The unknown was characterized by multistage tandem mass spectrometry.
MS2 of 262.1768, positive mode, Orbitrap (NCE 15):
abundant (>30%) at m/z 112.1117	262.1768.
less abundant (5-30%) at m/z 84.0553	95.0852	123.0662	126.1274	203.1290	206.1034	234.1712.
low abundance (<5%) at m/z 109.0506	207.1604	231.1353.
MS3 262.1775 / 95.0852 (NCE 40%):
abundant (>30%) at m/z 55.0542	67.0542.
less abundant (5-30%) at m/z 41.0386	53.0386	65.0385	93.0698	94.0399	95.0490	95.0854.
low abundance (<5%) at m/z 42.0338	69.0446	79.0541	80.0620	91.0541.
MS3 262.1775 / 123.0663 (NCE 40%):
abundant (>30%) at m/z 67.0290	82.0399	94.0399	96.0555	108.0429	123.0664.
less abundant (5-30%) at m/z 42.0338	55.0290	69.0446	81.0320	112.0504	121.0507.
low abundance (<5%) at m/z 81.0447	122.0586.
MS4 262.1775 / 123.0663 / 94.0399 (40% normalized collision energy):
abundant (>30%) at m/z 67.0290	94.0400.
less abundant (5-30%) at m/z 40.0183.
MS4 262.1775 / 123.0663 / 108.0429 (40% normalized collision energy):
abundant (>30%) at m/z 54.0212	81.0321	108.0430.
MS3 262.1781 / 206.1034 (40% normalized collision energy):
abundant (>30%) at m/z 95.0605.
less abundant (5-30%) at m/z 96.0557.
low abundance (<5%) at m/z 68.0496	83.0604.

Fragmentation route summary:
C12H20N7+, minus C5H9N7 gives C7H11+
Q: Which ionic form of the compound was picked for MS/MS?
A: [M+H]+
Q: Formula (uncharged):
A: C12H19N7
Q: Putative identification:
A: N-{[1-(methylamino)cyclohexyl]methyl}-[1,2,3,4]tetrazolo[1,5-a]pyrazin-8-amine
Q: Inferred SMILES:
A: CNC1(CNc2nccn3nnnc23)CCCCC1
